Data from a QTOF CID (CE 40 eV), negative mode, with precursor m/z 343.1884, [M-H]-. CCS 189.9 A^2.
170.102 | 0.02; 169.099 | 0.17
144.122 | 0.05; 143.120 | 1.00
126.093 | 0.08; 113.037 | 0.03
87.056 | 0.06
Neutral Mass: 344.1961
Formula: C17H24N6O2
Precursor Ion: C17H23N6O2-
Smiles: C(C)(C)(C)NC(=O)C(C)NC(=O)Nc1cnn(Cc2ccccn2)c1
